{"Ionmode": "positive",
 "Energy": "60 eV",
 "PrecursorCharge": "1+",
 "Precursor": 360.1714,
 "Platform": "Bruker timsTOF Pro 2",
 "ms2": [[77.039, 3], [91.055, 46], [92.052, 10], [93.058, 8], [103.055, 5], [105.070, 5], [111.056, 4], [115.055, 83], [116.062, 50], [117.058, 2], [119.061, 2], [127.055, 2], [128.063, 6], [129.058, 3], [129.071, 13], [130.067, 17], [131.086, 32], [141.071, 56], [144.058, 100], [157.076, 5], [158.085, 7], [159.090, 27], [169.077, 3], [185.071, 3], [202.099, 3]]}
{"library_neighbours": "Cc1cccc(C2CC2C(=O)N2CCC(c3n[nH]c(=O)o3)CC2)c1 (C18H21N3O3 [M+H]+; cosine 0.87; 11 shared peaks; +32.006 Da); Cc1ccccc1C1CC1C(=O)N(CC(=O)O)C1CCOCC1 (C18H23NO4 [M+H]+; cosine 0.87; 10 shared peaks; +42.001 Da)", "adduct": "[M+H]+", "formula": "C22H21N3O2", "fragments": "141.071 C11H9+, 116.062 C9H8+, 115.055 C9H7+", "diagnostic_ions": "91.055 = benzyl/tropylium", "smiles": "Cc1cccc(C2CC2C(=O)Nc2ccc(Oc3nccc(C)n3)cc2)c1"}
